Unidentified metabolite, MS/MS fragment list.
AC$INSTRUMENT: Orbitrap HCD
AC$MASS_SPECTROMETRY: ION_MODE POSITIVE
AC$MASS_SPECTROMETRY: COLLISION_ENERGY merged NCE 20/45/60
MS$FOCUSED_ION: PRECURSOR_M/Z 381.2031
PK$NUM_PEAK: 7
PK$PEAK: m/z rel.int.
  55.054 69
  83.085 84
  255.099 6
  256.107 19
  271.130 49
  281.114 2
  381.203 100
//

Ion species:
[M+H]+
What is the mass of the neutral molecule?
380.1961
Write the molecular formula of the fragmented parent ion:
C20H25N6O2+
Annotate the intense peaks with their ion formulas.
271.130 C13H15N6O+, 255.099 C12H11N6O+, 83.085 C6H11+, 55.054 C4H7+
The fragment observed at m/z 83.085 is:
C6H11+
Lost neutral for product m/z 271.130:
C7H10O
Suggest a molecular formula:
C20H24N6O2
RDBE:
12
Which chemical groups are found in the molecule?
amide; methoxy; aniline nitrogen; benzene ring; pyrazole; pyrimidine
SMILES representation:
COc1ccc(Nc2ncnc3c2cnn3C)cc1NC(=O)C1CCCCC1
